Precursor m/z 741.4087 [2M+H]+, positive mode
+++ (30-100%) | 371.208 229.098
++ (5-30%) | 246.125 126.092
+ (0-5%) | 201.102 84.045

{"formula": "C20H26N4O3", "precursor_ion": "C40H53N8O6+", "smiles": "CCCOc1cn(-c2ccccc2)nc1C(=O)NC1CC(=O)N(C(C)C)C1", "name": "N-[5-oxo-1-(propan-2-yl)pyrrolidin-3-yl]-1-phenyl-4-propoxy-1H-pyrazole-3-carboxamide", "instrument": "Bruker timsTOF Pro 2", "collision_energy": "20/40/60 eV combined", "ccs": "268.2"}
